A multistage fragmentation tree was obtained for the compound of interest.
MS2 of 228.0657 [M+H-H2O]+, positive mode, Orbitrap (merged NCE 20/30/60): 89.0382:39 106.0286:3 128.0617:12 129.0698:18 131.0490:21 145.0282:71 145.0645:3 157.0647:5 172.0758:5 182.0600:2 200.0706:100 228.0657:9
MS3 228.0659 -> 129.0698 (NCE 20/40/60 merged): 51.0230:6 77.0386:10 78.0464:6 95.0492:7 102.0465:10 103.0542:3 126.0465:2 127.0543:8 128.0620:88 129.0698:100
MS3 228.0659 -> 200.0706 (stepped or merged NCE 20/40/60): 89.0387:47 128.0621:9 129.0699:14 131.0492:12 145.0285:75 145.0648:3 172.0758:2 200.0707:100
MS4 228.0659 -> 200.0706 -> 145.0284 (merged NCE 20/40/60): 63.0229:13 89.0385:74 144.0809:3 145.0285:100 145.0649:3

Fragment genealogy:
C13H10NO3+ -(CO)-> C12H10NO2+ -(C3H5N)-> C9H5O2+
{"formula": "C13H11NO4", "smiles": "C(=O)(O)C1(NC(=O)c2cc3ccccc3o2)CC1"}
